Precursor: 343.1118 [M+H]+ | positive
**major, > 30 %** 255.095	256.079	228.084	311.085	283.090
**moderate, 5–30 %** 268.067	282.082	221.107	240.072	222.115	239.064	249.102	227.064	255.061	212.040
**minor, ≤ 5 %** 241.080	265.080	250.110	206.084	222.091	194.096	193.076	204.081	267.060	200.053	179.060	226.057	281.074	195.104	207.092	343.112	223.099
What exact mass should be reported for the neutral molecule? 342.1038
Q: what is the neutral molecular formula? C18H18N2O3S
Give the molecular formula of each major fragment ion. 311.085 C17H15N2O2S+; 256.079 C15H14NOS+; 255.095 C15H15N2S+
Identify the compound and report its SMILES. s1c(C(=O)OC)c(N)c2c(-c3ccc(C)o3)c3c(nc12)CCCC3
What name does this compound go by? methyl 3-amino-4-(5-methyl-2-furyl)-5,6,7,8-tetrahydrothieno[2,3-b]quinoline-2-carboxylate
Instrument: Orbitrap ID-X
CE: NCE 60%
